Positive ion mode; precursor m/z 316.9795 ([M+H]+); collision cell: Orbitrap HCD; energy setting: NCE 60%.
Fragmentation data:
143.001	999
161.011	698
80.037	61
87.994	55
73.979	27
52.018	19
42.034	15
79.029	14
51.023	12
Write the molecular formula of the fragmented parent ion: C10H11BrClN4O+
Loss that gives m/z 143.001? C5H7BrN2
Candidate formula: C10H10BrClN4O
double_bond_equivalents: 7
Can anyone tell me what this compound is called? (4-bromo-3,5-dimethyl-1H-pyrazol-1-yl)(4-chloro-1-methyl-1H-pyrazol-3-yl)methanone
Deduced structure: Cc1nn(C(=O)c2nn(C)cc2Cl)c(C)c1Br
